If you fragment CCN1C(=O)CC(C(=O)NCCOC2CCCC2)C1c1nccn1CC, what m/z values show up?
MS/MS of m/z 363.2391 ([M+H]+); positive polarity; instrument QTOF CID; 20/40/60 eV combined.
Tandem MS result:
MAJOR [> 30 %] at m/z 363.2398 [C19H31N4O3+].
MODERATE [5–30 %] at m/z 97.0765 [C5H9N2+],112.0764 [C6H10NO+],135.0923 [C8H11N2+],138.0557 [C7H8NO2+],152.1191 [C8H14N3+],163.0875 [C9H11N2O+],208.1453 [C11H18N3O+],234.1244 [C12H16N3O2+],250.1195 [C12H16N3O3+],295.1778 [C14H23N4O3+].
MINOR [≤ 5 %] at m/z 88.0396 [C3H6NO2+],107.0606 [C6H7N2+],133.0767 [C8H9N2+],161.0717 [C9H9N2O+],181.0981 [C9H13N2O2+],189.0668 [C10H9N2O2+],199.1082 [C9H15N2O3+],206.1297 [C11H16N3O+],318.1822 [C17H24N3O3+].
